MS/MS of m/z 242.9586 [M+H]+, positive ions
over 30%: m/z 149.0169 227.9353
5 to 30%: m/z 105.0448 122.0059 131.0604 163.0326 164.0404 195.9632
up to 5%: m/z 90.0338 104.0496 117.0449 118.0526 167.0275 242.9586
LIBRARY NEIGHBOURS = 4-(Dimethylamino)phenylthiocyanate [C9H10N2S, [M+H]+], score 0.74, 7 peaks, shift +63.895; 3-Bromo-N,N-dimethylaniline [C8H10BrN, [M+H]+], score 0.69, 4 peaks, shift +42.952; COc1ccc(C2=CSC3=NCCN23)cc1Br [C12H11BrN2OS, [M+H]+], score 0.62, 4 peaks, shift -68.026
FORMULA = C8H7BrN2S
FRAGMENTS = 227.9353 C7H5BrN2S+; 195.9632 C7H5BrN2+; 149.0169 C7H5N2S+
SMILES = CSc1nc2ccc(Br)cc2[nH]1
INSTRUMENT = Orbitrap ID-X
COLLISION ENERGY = NCE 60%
